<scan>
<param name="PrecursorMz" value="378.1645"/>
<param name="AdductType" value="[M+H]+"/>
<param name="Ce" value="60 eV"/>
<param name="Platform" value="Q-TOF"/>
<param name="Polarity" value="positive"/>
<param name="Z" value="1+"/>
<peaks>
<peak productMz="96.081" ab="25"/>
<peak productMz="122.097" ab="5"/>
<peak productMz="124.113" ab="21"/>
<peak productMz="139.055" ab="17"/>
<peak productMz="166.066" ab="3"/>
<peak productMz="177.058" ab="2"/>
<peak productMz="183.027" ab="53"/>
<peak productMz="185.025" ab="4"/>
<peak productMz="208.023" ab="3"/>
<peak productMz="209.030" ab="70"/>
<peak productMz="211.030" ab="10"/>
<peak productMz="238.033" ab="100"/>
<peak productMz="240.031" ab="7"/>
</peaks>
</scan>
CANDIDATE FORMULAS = C22H23N3OS (+2.8 ppm), C13H27Cl2F2N5O (+3.1 ppm), C9H25F2N9OS2 (-5.1 ppm), C9H28ClN9OS2 (+6.8 ppm), C14H21F6N3O2 (+9.1 ppm); 90 CHNOPSFCl formulas within 10 ppm
FORMULA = C22H23N3OS
PRECURSOR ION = C22H24N3OS+
SMILES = N#Cc1ccccc1Sc1ccccc1C(=O)NC1CCN2CCCCC12
